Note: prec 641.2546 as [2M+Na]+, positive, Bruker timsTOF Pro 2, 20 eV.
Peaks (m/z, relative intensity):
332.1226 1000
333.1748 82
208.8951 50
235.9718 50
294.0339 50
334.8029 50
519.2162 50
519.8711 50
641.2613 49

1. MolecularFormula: C14H19N3O5
